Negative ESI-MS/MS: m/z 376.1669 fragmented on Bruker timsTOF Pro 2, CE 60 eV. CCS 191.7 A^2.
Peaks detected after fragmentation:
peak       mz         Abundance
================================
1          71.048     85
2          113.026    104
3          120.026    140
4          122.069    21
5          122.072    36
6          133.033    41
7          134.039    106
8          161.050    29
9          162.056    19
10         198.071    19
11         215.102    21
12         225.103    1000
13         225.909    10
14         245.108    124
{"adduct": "[M+HCOO]-", "formula": "C18H22FN3O2", "smiles": "C(O)(C(=O)NC1CC1)C1CCN(Cc2ccc(F)cc2C#N)CC1", "name": "2-{1-[(2-cyano-4-fluorophenyl)methyl]piperidin-4-yl}-N-cyclopropyl-2-hydroxyacetamide"}
